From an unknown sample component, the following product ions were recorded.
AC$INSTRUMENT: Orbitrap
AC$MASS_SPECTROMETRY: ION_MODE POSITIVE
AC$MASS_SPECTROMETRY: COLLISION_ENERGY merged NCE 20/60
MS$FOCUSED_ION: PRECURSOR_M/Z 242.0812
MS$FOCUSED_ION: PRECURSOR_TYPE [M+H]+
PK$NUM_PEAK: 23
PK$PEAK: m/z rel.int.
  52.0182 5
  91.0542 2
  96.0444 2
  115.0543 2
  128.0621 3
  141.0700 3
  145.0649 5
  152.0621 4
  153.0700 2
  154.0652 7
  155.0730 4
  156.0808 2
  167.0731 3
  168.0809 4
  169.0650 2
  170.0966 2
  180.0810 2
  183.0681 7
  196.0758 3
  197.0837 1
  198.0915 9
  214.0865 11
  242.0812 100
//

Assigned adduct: [M+H]+. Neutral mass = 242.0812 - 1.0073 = 241.0739 Da.
Exam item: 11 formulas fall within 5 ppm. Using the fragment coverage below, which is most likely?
C14H11NO3 +0.1 ppm, 100%
C6H13ClFN5O2 -1.1 ppm, 50%
C8H12N5O2P +4.4 ppm, 67%
The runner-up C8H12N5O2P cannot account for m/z 170.0966, which C14H11NO3 explains as C12H12N+.
Top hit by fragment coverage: C14H11NO3 [+0.1 ppm, RDBE 10]
Assign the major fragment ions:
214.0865 C13H12NO2+, loss of carbon monoxide (CO)
198.0915 C13H12NO+, loss of carbon dioxide (CO2)
183.0681 C12H9NO+, loss of C2H3O2
168.0809 C12H10N+, loss of C2H2O3
155.0730 C11H9N+, loss of C3H3O3
154.0652 C11H8N+, loss of C3H4O3
152.0621 C12H8+, loss of C2H4NO3
Name: 5-(2,3-dihydro-1-benzofuran-5-yl)pyridine-3-carboxylic acid; Formula: C14H11NO3; SMILES: O=C(O)c1cncc(-c2ccc3c(c2)CCO3)c1
